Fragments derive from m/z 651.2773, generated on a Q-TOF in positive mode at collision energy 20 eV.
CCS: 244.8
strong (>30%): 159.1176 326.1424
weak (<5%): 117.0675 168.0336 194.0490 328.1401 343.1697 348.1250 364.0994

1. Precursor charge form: [2M+H]+
2. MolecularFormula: C16H23NO4S
3. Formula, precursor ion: C32H47N2O8S2+
4. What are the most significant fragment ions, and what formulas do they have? 326.1424 C16H24NO4S+, 194.0490 C6H12NO4S+, 159.1176 C12H15+
5. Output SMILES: O=S(=O)(CCO)CC(=O)NC(C)c1ccc2c(c1)CCCC2
